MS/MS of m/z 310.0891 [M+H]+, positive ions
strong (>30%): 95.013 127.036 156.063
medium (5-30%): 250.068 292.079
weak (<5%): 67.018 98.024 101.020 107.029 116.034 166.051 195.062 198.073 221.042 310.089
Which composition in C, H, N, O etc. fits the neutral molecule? C15H13F2NO4
What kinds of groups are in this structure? carboxylic acid, amide, benzene ring, furan, aryl fluoride
Please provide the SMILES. O=C(O)CCN(Cc1cccc(F)c1F)C(=O)c1ccoc1
Instrument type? Bruker timsTOF Pro 2
Collision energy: 20/40/60 eV combined
CCS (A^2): 161.5
